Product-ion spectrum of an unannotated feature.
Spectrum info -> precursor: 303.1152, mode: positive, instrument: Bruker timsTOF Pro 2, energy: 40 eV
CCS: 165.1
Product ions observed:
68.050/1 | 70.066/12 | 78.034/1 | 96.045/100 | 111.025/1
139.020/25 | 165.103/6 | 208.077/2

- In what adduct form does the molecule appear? [M+H]+
- Assign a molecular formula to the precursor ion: C16H16FN2O3+
- What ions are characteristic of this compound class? 70.066 = pyrrolinium (proline/pyrrolidine immonium)
- State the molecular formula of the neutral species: C16H15FN2O3
- Compute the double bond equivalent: 10
- Structure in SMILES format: c1(C(=O)N2CCC(Oc3cccnc3)C2)ccc(F)cc1O
- Name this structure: 5-fluoro-2-[3-(pyridin-3-yloxy)pyrrolidine-1-carbonyl]phenol
